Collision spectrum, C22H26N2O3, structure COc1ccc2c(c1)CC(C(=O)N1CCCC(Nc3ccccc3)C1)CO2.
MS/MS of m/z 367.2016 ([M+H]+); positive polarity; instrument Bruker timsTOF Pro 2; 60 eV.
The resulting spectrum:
strong (>30%): 84.0817 [C5H10N+]
medium (5-30%): 135.0811 [C9H11O+] 105.0706 [C8H9+] 103.0550 [C8H7+] 163.0757 [C10H11O2+] 138.0922 [C8H12NO+] 77.0396 [C6H5+] 107.0492 [C7H7O+] 79.0552 [C6H7+] 120.0573 [C8H8O+]
weak (<5%): 148.0529 [C9H8O2+] 91.0551 [C7H7+] 121.0651 [C8H9O+] 132.0575 [C9H8O+]
CCS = 183.3
